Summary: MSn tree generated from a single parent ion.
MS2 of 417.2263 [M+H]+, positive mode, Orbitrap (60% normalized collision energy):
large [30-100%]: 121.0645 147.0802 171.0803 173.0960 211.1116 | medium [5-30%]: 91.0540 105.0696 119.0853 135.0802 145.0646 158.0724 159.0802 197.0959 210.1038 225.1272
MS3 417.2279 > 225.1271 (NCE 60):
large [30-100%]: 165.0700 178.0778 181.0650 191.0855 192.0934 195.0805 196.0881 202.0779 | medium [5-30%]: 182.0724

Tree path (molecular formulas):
C24H33O6+ -(C8H16O5)-> C16H17O+
Question: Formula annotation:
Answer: C24H32O6
Question: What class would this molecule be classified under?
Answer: Steroids and steroid derivatives / Hydroxysteroids
Question: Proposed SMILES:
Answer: CC1(C)OC2CC3C4CCC5=CC(=O)C=CC5(C)C4C(O)CC3(C)C2(C(=O)CO)O1
Question: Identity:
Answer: Desonide
